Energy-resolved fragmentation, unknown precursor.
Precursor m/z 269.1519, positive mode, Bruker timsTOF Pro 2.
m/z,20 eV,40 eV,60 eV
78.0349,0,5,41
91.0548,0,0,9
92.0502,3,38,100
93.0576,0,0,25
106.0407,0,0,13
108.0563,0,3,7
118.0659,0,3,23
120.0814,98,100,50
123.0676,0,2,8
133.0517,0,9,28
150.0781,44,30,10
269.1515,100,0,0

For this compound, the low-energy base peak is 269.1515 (C14H17N6+) and the high-energy base peak is 92.0502 (C6H6N+).
Question: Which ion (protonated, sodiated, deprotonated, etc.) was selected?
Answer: [M+H]+
Question: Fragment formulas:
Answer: 150.0781 C6H8N5+, 133.0517 C6H5N4+, 120.0814 C8H10N+, 118.0659 C8H8N+, 93.0576 C6H7N+, 92.0502 C6H6N+, 78.0349 C5H4N+
Question: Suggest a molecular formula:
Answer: C14H16N6
Question: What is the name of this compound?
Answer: 9-methyl-N-[(1S)-1-(pyridin-2-yl)propyl]-9H-purin-6-amine
Question: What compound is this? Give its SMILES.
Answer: CCC(Nc1ncnc2c1ncn2C)c1ccccn1
